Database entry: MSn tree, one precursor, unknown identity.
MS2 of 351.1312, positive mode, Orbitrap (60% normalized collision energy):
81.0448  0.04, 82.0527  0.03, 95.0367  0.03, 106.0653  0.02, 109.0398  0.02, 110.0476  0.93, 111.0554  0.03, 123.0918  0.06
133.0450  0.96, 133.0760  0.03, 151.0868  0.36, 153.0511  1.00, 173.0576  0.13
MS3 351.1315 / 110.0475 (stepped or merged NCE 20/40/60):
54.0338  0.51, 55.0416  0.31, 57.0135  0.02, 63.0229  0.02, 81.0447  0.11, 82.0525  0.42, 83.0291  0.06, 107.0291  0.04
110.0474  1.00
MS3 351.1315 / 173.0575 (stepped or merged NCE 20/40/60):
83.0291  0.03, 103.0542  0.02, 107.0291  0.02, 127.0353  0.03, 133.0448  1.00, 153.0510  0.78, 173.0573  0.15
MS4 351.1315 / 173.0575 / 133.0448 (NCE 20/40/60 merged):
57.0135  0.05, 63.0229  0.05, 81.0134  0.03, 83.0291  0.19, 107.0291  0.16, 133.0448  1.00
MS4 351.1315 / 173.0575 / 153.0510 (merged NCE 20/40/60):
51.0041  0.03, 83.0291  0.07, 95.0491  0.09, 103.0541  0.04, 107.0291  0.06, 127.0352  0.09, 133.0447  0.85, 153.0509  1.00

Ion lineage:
C18H18F3N2O2+, minus C13H12F3O gives C5H6N2O+
C18H18F3N2O2+, minus C9H10N2O2 gives C9H8F3+, minus F2H2 gives C9H6F+
C18H18F3N2O2+, minus C9H10N2O2 gives C9H8F3+, minus FH gives C9H7F2+
Adduct	[M+H]+
Formula	C18H17F3N2O2
Smiles	CC1CN(C(=O)C(C)c2ccccc2C(F)(F)F)c2cccnc2O1
